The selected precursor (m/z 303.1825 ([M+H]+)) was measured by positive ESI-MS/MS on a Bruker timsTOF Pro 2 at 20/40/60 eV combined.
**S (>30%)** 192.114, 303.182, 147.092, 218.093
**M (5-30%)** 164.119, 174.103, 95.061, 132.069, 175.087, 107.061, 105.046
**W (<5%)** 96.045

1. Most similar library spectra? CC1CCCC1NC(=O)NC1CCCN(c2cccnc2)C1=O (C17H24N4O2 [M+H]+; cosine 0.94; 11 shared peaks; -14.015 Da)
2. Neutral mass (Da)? 302.1743
3. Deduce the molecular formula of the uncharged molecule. C16H22N4O2
4. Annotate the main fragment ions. 218.093 C11H12N3O2+, 192.114 C10H14N3O+, 175.087 C10H11N2O+, 174.103 C10H12N3+, 164.119 C9H14N3+, 147.092 C9H11N2+, 132.069 C8H8N2+, 95.061 C5H7N2+
5. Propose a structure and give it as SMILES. O=C(NCCC1CC1)NC1CCCN(c2cccnc2)C1=O
